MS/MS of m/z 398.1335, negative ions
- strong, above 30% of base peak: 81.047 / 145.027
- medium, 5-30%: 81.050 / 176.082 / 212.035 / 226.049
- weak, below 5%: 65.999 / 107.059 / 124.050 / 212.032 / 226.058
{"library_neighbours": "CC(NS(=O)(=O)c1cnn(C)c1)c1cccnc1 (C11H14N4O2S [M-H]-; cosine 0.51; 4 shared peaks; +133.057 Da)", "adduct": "[M+HCOO]-", "formula": "C17H18F3N3O2", "fragments": "226.049 C11H7F3NO-; 176.082 C9H10N3O-; 145.027 C7H4F3-", "smiles": "Cn1cc(C(=O)NC2(c3cccc(C(F)(F)F)c3)CCOCC2)cn1", "instrument": "Bruker timsTOF Pro 2", "collision_energy": "60 eV", "ccs": "190.3"}
